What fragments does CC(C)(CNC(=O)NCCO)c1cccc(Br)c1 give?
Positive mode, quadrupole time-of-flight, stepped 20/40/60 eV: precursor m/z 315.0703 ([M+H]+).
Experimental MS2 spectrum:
mzs = np.array([62.0602,87.0554,89.0387,90.0465,104.0624,117.0704,132.0930,168.9654,211.0114,228.0370,315.0709])
intensities = np.array([225,45,187,433,115,107,24,999,49,42,458])
assignment = ["C2H8NO+","C3H7N2O+","","","","C9H9+","C10H12+","","C10H12Br+","C10H15BrN+","C13H20BrN2O2+"]
Collision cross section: 159.9
